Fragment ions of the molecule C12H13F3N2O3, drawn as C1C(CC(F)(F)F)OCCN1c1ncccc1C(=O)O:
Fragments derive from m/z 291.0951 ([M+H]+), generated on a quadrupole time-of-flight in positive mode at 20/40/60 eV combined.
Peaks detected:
Abundant (> 30 %): 161.071 [C9H9N2O+], 273.085 [C12H12F3N2O2+], 291.096 [C12H14F3N2O3+] | Less abundant (5–30 %): 78.034 [C5H4N+], 92.050, 134.047 [C7H6N2O+], 147.056, 243.074 [C11H10F3N2O+]
CCS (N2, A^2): 156.8
